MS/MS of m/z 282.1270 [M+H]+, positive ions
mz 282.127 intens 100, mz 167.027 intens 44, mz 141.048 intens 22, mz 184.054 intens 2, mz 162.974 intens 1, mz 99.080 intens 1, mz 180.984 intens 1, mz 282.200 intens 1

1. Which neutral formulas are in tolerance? C13H19N3O2S (-0.3 ppm), C12H21ClFNO3 (+1.2 ppm), C11H13F2N7 (-1.2 ppm), C21H15N (-2.6 ppm); 9 CHNOPSFCl formulas within 5 ppm
2. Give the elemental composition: C13H19N3O2S
3. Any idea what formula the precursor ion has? C13H20N3O2S+
4. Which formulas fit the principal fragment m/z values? 167.027 C7H7N2OS+; 141.048 C6H9N2S+
5. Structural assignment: CC(NC(=O)c1cnc(NC2CC2)s1)C1CCOC1
6. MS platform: Orbitrap ID-X
7. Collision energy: 20% (normalized)
